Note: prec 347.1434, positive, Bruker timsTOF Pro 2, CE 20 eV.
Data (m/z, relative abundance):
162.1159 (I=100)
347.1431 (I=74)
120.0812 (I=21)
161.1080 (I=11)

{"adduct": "[M+H]+", "formula": "C18H22N2O3S", "smiles": "COc1ccc(C)cc1S(=O)(=O)N1CCN(c2ccccc2)CC1"}
